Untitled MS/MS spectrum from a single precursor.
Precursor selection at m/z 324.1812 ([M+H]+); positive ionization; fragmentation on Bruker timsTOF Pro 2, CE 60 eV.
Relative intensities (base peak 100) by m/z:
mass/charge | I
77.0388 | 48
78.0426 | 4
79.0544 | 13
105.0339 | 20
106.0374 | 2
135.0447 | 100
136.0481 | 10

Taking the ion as [M+H]+, the neutral mass is 324.1812 - 1.0073 = 323.1739 Da.
We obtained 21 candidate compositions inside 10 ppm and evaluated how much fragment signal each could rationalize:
C17H25NO5 +2.0 ppm, 92%
C15H22FN5O2 -5.7 ppm, 95%
C16H26N3O2P -7.2 ppm, 94%
Tie-break: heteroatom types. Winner C17H25NO5 (+2.0 ppm, RDBE 6); runner-up C15H22FN5O2 needs more element kinds.
Explaining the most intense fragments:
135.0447 C8H7O2+, loss of C9H19NO3; methylenedioxybenzyl or methoxybenzoyl
105.0339 C7H5O+, loss of C10H21NO4
79.0544 C6H7+, loss of C11H19NO5
77.0388 C6H5+, loss of C11H21NO5; phenyl
Bond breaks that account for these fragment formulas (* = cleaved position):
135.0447 *Cc1ccc2c(c1)OCO2
This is 1-[(1,3-dioxaindan-5-yl)methoxy]-3-(2,6-dimethylmorpholin-4-yl)propan-2-ol (C17H25NO5): CC1CN(CC(O)COCc2ccc3c(c2)OCO3)CC(C)O1
